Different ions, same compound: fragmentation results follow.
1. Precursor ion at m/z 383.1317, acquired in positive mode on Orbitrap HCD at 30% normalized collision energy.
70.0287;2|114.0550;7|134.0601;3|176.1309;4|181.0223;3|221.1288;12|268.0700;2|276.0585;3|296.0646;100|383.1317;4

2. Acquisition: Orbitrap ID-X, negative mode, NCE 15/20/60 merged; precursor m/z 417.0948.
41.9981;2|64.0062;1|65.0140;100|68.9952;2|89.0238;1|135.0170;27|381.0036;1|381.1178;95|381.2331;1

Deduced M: 382.1244 from 383.1317 as [M+H]+, 382.1254 from 417.0948 as [M+Cl]-.
- What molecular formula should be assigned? C17H17F3N4O3
- MS2 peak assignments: from the [M+Cl]- precursor, 381.1178 C17H16F3N4O3-; 135.0170 C4H2F3N2-; 65.0140 C3HN2-
- Predicted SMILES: C(F)(F)(F)c1cc(C(=O)Nc2cccc(C(=O)N3CCOCC3)c2C)n[nH]1
